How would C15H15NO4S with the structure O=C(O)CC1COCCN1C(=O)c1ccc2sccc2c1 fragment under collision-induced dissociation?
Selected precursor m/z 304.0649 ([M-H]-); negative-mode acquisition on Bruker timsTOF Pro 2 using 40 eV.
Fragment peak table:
    x:212.051; RelativeIntensity:4
    x:202.100; RelativeIntensity:3
    x:202.033; RelativeIntensity:90
    x:176.999; RelativeIntensity:4
    x:175.020; RelativeIntensity:4
    x:172.023; RelativeIntensity:26
    x:161.009; RelativeIntensity:11
    x:133.011; RelativeIntensity:100
